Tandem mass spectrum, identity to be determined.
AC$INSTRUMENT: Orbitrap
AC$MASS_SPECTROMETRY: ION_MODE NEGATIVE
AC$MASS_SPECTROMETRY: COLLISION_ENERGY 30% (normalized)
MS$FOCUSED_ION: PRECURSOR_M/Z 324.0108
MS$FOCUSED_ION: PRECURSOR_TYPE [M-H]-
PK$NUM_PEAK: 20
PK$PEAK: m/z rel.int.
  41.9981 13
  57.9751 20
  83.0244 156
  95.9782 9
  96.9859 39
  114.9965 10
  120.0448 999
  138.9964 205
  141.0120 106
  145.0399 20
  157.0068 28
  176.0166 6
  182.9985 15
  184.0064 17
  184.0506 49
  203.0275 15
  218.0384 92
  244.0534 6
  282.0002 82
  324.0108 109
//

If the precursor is [M-H]-, then M = 324.0108 + 1.0073 = 325.0181 Da.
How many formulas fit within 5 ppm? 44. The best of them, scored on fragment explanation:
C9H9F2N3O6S +0.2 ppm, 96%
C12H11N3O4S2 -3.1 ppm, 100%
C9H13Cl2N5O2S +4.2 ppm, 92%
C10H10F3N3O2S2 +4.4 ppm, 93%
C8H13ClN5O3PS +4.8 ppm, 95%
C12H11N3O4S2 (-3.1 ppm, RDBE 9) gives the best fit to the product ions.
Explaining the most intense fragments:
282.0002 C10H8N3O3S2-, loss of ketene (C2H2O)
141.0120 C5H5N2OS-, loss of C7H5NO3S
138.9964 C5H3N2OS-, loss of C7H7NO3S
120.0448 C7H6NO-, loss of C5H4N2O3S2
96.9859 C3HN2S-, loss of C9H9NO4S
Matched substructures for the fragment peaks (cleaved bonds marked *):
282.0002 *Nc1ncc(S(=O)(=O)NC(=O)c2ccccc2)s1
141.0120 *c1cnc(NC(C)=O)s1
138.9964 *c1cnc(NC(C)=O)s1
120.0448 *NC(=O)c1ccccc1
Identified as CC(=O)Nc1ncc(S(=O)(=O)NC(=O)c2ccccc2)s1 (molecular formula C12H11N3O4S2).
